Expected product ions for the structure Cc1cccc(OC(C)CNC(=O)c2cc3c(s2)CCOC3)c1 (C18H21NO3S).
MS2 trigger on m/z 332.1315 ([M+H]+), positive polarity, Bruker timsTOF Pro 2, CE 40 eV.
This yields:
INTERMEDIATE [5–30 %] at m/z 109.011 [C6H5S+] 224.075 [C11H14NO2S+].
DOMINANT [> 30 %] at m/z 137.006 [C7H5OS+] 167.017 [C8H7O2S+].
